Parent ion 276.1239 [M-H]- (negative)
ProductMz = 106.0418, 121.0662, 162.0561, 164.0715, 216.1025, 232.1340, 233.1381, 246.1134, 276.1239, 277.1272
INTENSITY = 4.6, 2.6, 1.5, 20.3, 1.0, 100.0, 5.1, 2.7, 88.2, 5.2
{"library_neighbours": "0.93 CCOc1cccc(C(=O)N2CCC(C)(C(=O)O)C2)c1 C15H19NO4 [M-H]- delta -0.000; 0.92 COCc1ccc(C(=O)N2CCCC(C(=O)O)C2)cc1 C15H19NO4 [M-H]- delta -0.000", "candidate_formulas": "C13H21F2NOS (-0.1 ppm), C15H19NO4 (-0.8 ppm), C10H19F4NO3 (+3.9 ppm), C16H20FNS (+4.1 ppm), C11H15N7O2 (+8.9 ppm); 16 CHNOPSFCl formulas within 10 ppm", "formula": "C15H19NO4", "fragments": "232.1340 C14H18NO2-, 164.0715 C9H10NO2-, 106.0418 C7H6O-", "smiles": "COc1cc(C(=O)N2CCC(C)(C(=O)O)C2)ccc1C", "instrument": "Bruker timsTOF Pro 2", "collision_energy": "stepped 20/40/60 eV", "ccs": "168.3"}
